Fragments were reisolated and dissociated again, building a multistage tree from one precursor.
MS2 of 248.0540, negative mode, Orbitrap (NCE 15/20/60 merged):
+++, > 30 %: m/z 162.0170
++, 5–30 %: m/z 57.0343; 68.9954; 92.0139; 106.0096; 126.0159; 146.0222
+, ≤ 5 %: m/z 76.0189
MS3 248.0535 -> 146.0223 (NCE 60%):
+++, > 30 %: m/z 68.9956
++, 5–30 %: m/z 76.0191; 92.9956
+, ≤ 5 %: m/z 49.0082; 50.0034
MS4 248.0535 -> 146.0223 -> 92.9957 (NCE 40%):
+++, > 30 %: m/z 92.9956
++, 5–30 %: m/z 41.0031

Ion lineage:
C10H9F3NO3- -(C4H6O3)-> C6H3F3N- -(C3H3N)-> C3F3-
ADDUCT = [M-H]-
FORMULA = C10H10F3NO3
SMILES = CC(C)Oc1nc(C(F)(F)F)ccc1C(=O)O
